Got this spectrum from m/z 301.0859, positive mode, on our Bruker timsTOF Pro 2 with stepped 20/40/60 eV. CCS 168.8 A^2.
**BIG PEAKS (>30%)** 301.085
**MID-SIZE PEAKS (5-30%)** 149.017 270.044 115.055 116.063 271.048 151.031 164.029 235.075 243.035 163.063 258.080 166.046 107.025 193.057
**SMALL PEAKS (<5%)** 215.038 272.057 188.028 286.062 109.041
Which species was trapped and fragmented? [M+H]+. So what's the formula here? C15H13ClN4O. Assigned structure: Cc1noc2ncnc(N3CCc4cc(Cl)ccc4C3)c12.
